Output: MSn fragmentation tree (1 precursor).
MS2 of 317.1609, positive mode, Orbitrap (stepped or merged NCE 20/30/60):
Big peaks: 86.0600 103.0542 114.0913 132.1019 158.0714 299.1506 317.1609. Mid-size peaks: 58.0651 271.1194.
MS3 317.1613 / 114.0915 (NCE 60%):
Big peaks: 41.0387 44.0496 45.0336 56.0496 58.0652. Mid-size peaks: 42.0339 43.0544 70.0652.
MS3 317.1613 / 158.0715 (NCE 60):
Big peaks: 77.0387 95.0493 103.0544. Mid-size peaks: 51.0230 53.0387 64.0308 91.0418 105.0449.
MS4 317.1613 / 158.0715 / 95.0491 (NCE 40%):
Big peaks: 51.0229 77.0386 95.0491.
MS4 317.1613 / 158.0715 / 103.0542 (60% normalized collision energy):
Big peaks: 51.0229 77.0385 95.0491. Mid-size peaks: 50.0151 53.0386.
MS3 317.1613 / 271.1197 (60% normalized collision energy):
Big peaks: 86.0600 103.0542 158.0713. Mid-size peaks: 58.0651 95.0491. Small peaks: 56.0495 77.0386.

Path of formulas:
C16H21N4O3+, minus C10H9N3O2 gives C6H12NO+
C16H21N4O3+, minus C7H13NO3 gives C9H8N3+, minus CHN3 gives C8H7+
C16H21N4O3+, minus C2H6O gives C14H15N4O2+
Which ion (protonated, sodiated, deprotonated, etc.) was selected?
[M+H]+
Which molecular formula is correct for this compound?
C16H20N4O3
Propose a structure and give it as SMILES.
C1CN(C(=O)Cc2cnn(-c3ccccc3)n2)C(CCO)CO1
